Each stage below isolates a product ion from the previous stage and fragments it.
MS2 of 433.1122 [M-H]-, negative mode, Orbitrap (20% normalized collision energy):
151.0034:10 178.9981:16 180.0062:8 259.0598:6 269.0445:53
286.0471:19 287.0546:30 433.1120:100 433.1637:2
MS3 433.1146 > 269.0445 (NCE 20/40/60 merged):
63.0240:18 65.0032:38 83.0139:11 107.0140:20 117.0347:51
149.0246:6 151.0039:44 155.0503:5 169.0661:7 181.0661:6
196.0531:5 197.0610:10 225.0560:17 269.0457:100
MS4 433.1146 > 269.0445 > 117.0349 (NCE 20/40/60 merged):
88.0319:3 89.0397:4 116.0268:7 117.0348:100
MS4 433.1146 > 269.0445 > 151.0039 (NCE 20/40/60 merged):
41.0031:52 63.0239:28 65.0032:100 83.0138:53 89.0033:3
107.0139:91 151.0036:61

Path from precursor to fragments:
C21H21O10- -(C6H12O5)-> C15H9O5- -(C7H4O4)-> C8H5O-
C21H21O10- -(C6H12O5)-> C15H9O5- -(C8H6O)-> C7H3O4-
{"formula": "C21H22O10", "class": "Flavonoids / Flavonoid glycosides", "np_class": "Shikimates and Phenylpropanoids / Flavonoids / Dihydroflavonols", "name": "Engeletin", "smiles": "CC1OC(OC2C(=O)c3c(O)cc(O)cc3OC2c2ccc(O)cc2)C(O)C(O)C1O"}
